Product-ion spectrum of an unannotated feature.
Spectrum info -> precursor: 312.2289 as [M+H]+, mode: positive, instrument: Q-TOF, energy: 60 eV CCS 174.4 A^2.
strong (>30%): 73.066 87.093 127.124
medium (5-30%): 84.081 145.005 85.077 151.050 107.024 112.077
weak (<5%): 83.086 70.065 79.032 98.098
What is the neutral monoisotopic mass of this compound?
311.2209
Which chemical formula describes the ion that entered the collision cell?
C16H30N3O3+
Peak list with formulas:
127.124 C7H15N2+, 87.093 C4H11N2+, 73.066 C4H9O+
m/z 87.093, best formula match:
C4H11N2+
What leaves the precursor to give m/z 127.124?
C9H15NO3
Give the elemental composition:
C16H29N3O3
What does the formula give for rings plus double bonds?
4
Can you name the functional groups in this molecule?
amide, methoxy, urea, piperazine
Structure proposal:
COC(C)(C)C(=O)N1CCN(C(=O)NC2CCCCC2)CC1
